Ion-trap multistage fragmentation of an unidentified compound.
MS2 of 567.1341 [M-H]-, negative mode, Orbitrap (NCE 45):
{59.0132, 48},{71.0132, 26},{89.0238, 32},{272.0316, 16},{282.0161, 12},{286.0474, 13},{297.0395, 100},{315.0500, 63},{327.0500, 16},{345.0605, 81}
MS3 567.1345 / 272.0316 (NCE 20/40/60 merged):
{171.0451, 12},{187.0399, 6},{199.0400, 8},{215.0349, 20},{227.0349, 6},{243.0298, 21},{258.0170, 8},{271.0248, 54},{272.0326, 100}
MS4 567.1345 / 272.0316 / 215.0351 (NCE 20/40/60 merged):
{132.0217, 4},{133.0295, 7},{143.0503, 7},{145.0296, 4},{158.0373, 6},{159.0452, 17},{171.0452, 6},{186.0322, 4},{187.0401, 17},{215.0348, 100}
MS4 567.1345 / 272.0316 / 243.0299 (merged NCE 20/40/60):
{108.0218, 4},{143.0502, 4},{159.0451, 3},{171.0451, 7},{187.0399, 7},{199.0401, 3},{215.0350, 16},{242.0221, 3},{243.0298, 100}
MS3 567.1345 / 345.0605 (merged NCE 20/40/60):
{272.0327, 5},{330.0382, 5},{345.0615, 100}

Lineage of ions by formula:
C25H27O15-, minus C11H19O9 gives C14H8O6-, minus C2HO2 gives C12H7O4-
C25H27O15-, minus C11H19O9 gives C14H8O6-, minus CHO gives C13H7O5-
C25H27O15-, minus C8H14O7 gives C17H13O8-
FORMULA	C25H28O15
NP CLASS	Shikimates and Phenylpropanoids / Xanthones / Plant xanthones
SMILES	COc1cc2c(=O)c3c(O)c(C4OC(CO)C(O)C(O)C4OC4OCC(O)(CO)C4O)c(O)cc3oc2cc1O
NAME	Polygalaxanthone XI
